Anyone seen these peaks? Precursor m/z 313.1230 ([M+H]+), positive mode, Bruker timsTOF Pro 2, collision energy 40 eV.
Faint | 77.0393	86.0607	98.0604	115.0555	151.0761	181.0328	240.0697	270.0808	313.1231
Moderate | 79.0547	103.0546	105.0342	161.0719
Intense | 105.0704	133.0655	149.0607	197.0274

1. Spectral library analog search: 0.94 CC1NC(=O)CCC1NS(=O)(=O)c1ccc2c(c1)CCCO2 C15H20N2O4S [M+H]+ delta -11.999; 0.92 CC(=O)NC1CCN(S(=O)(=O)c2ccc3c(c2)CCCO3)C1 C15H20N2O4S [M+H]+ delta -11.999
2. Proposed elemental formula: C14H20N2O4S
3. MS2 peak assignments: 197.0274 C9H9O3S+, 133.0655 C9H9O+, 105.0704 C8H9+, 105.0342 C7H5O+, 79.0547 C6H7+
4. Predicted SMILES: NCC1CN(S(=O)(=O)c2ccc3c(c2)CCCO3)CCO1
